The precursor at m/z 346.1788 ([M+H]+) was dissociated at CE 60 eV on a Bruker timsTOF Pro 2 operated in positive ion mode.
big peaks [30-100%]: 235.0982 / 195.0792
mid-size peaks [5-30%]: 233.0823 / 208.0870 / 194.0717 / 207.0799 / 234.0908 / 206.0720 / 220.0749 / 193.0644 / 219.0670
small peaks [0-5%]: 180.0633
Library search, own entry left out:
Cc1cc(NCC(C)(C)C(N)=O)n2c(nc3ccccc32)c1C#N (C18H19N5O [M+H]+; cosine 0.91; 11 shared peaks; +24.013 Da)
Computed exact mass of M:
345.1702
What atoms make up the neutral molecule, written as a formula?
C19H19N7
Peak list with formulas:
235.0982 C14H11N4+, 233.0823 C14H9N4+, 208.0870 C13H10N3+, 195.0792 C12H9N3+, 194.0717 C12H8N3+
2D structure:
CCn1cnnc1CCNc1cc(C)c(C#N)c2nc3ccccc3n12
